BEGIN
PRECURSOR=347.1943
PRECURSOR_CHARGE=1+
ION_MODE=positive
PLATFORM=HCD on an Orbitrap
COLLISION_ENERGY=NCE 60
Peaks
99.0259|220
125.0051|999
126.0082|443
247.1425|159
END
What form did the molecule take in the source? [M+Na]+
Q: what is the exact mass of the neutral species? 324.2049
Which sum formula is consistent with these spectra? C17H28N2O4
Fragment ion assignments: 247.1425 C12H20N2NaO2+; 126.0082 C7H3NaO+
Enter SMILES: C1C2COCC2CN1C(=O)C1CCCN(C(=O)OC(C)(C)C)C1
